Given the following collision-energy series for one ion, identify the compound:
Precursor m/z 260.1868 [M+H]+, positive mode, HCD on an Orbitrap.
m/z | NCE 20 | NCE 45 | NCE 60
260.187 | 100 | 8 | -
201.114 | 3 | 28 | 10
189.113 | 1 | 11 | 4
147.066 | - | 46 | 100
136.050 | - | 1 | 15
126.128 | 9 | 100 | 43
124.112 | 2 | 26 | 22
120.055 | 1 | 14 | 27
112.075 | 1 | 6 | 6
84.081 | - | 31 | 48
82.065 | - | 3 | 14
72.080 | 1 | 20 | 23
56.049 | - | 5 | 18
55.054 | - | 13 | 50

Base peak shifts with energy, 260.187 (C14H22N5+) first, then 147.066 (C7H7N4+) at the top of the ramp.
{"formula": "C14H21N5", "smiles": "CCCN1CCC(CNc2nccc3[nH]cnc23)C1"}
